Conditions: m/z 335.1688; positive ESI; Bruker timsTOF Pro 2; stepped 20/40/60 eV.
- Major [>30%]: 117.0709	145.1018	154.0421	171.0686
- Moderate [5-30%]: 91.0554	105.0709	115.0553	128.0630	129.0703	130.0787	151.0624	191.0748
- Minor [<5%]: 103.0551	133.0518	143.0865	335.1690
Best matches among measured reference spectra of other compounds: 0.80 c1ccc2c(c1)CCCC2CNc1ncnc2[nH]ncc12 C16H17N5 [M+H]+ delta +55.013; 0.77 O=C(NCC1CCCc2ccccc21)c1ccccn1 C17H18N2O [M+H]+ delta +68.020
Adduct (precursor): [M+H]+
What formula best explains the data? C17H20F2N4O
Putative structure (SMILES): Cc1cccc(C2(NC(=O)Nc3cnn(C)c3C(F)F)CCC2)c1
So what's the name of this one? 1-[5-(difluoromethyl)-1-methyl-1H-pyrazol-4-yl]-3-[1-(3-methylphenyl)cyclobutyl]urea
